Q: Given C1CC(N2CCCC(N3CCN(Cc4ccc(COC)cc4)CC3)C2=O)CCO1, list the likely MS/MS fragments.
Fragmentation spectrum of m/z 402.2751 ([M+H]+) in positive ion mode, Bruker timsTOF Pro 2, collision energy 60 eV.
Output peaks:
strong (>30%): 91.055 103.055 105.071 119.050 135.081
medium (5-30%): 70.066 77.039 79.055 83.061 84.069 84.081 110.097 120.057 154.123
weak (<5%): 107.086 137.108
CCS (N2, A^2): 197.9
